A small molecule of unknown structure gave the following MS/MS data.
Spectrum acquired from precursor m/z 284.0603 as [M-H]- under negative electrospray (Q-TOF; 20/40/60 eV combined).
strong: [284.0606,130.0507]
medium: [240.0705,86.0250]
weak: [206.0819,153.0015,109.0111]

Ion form [M-H]-; neutral M computed as 284.0603 + 1.0073 = 285.0676.
Against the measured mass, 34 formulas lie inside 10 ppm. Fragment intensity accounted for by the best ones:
C11H13FN3O3P -1.0 ppm, 100%
C12H15NO5S +1.7 ppm, 100%
C7H16ClN5O3S +4.7 ppm, 100%
C8H14F2N3O4P -5.0 ppm, 100%
Parsimony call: C12H15NO5S (+1.7 ppm, RDBE 6) beats C11H13FN3O3P, which covers the fragments equally but needs more heteroatom kinds.
So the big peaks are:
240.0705 C11H14NO3S-, loss of carbon dioxide (CO2)
130.0507 C5H8NO3-, loss of C7H6O2S
86.0250 C3H4NO2-, loss of C9H10O3S
Give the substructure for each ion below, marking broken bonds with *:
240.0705 *CC(NC(=O)C1COCCO1)c1cccs1
130.0507 *NC(=O)C1COCCO1
86.0250 *NC(*)CC(=O)O
Identified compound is 3-[(1,4-dioxan-2-yl)formamido]-3-(thiophen-2-yl)propanoic acid; C12H15NO5S; O=C(O)CC(NC(=O)C1COCCO1)c1cccs1
Caveat: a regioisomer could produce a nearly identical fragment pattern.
